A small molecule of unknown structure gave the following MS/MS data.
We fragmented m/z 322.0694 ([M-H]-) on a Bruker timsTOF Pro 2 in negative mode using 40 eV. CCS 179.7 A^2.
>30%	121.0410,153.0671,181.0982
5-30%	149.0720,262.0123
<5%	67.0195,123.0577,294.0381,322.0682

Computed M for [M-H]-: 322.0694 + 1.0073 = 323.0767
Taking C14H17N3O2S2 from the 71 candidates at 10 ppm (+1.4 ppm error, RDBE 8).
Annotated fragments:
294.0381 C12H12N3O2S2-, loss of ethylene (C2H4)
262.0123 C11H8N3OS2-, loss of C3H8O
Annotation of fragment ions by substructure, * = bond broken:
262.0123 *C1(C(=O)Nc2nc(-c3ccsc3)ns2)CCC1
What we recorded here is 1-(2-methoxyethyl)-N-[3-(thiophen-3-yl)-1,2,4-thiadiazol-5-yl]cyclobutane-1-carboxamide, with formula C14H17N3O2S2 and SMILES c1(-c2ccsc2)nsc(NC(=O)C2(CCOC)CCC2)n1.
